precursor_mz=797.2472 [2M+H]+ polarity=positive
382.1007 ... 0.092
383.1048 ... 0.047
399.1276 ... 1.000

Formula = C17H17F3N4O4
Smiles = NC(=O)C1(CNC(=O)c2cccc(-c3noc(C(F)(F)F)n3)c2)CCOCC1
Instrument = Bruker timsTOF Pro 2
Collision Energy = 20 eV
Ccs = 252.3
